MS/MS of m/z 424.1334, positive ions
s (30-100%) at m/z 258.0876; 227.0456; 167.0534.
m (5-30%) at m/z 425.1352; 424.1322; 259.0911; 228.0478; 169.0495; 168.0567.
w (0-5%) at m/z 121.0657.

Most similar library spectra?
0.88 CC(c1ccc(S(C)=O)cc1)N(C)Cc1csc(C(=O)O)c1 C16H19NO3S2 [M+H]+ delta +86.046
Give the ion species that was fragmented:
[M+H]+
Calc. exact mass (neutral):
423.1253
Predicted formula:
C22H21N3O4S
SMILES:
CC(c1ccc(S(C)=O)cc1)N(C)C(=O)Cn1cnc2c(oc3ccccc32)c1=O
Instrument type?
Bruker timsTOF Pro 2
Which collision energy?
20 eV
Collision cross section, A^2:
189.1
